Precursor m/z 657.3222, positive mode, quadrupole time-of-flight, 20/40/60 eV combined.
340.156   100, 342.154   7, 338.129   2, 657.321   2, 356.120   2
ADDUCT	[2M+Na]+
FORMULA	C15H27NO4S
FRAGMENTS	340.156 C15H27NNaO4S+
